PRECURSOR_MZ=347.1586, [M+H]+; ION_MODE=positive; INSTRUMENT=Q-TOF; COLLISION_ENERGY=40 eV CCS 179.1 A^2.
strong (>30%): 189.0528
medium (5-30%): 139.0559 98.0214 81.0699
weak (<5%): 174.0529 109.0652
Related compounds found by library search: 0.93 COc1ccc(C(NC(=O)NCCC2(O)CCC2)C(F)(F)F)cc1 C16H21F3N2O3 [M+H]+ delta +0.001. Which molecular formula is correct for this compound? C16H21F3N2O3. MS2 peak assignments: 189.0528 C9H8F3O+; 98.0214 C2H3F3N+; 81.0699 C6H9+. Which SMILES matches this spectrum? COc1ccc(C(NC(=O)NC2CCC(O)CC2)C(F)(F)F)cc1.
